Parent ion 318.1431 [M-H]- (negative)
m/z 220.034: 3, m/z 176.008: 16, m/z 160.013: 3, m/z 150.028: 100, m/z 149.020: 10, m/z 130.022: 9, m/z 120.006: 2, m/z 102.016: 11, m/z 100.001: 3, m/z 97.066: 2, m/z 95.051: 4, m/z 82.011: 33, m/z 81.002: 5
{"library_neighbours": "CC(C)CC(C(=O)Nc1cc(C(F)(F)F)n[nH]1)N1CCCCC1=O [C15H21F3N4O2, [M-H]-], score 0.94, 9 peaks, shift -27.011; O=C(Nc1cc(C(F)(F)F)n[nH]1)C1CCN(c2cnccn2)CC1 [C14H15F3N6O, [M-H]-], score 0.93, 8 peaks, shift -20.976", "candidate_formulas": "C14H20F3N3O2 (-1.2 ppm), C17H19F2N3O (+2.4 ppm), C13H26N3O2PS (+6.4 ppm), C12H22FN5O2S (+8.0 ppm); 30 CHNOPSFCl formulas within 10 ppm", "formula": "C14H20F3N3O2", "precursor_ion": "C14H19F3N3O2-", "fragments": "220.034 C7H5F3N3O2-, 176.008 C5HF3N3O-, 150.028 C4H3F3N3-, 130.022 C4H2F2N3-, 102.016 C4H2F2N-, 100.001 C4F2N-, 95.051 C6H7O-", "rdbe": "5", "smiles": "FC(F)(F)c1cc(NC(=O)C(CC)OC2CCCCC2)[nH]n1", "instrument": "Bruker timsTOF Pro 2", "collision_energy": "60 eV", "ccs": "175.3"}
